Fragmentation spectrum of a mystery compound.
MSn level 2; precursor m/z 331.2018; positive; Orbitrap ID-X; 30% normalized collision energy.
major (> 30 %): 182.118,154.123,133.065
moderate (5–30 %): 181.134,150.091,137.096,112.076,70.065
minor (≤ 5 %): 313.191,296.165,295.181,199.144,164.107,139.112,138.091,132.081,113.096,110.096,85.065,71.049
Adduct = [M+H]+
Formula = C19H26N2O3
Smiles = CC1(C)C2OCCCC2C1(N)C(=O)NC1c2ccccc2CC1O
